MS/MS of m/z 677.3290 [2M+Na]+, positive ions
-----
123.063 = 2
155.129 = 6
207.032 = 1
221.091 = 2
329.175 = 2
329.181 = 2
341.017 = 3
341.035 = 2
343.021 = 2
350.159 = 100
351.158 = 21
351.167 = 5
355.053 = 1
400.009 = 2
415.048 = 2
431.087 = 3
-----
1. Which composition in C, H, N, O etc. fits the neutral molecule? C17H21N5O2
2. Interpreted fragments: 350.159 C17H21N5NaO2+
3. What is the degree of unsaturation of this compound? 10
4. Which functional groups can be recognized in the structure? pyridine; imidazole; pyrimidine
5. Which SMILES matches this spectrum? CCCCn1c(-c2ccccn2)nc2c1c(=O)[nH]c(=O)n2CCC
6. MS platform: Bruker timsTOF Pro 2
7. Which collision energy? 20/40/60 eV combined
8. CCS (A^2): 264.7
